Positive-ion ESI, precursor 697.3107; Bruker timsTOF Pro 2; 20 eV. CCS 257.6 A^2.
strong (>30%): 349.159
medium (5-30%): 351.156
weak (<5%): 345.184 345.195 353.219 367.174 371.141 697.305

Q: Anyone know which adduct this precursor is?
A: [2M+H]+
Q: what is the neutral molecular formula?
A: C18H24N2O3S
